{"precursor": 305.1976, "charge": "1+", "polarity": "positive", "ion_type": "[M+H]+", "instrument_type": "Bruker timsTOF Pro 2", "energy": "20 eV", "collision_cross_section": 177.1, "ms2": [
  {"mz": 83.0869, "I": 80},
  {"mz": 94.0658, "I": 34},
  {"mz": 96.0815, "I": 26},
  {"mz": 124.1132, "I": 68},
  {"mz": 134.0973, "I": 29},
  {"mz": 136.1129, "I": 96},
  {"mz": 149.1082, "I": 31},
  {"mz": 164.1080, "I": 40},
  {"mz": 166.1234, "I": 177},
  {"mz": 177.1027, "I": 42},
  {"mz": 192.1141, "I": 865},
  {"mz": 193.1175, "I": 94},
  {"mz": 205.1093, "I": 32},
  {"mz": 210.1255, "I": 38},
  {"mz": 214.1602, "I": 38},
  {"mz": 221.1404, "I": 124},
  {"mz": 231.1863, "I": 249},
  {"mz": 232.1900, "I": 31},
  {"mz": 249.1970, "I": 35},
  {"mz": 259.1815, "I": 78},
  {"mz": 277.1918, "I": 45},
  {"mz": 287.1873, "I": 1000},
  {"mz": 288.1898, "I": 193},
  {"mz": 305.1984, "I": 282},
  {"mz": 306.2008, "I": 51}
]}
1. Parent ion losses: H2O (water) to 287.1873
2. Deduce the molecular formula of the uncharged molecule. C16H24N4O2
3. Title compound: 5-[1-(cyclopentylmethyl)-5-methyl-1H-1,2,3-triazole-4-carbonyl]-5-azaspiro[2.4]heptan-7-ol
4. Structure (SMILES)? Cc1c(C(=O)N2CC(O)C3(CC3)C2)nnn1CC1CCCC1
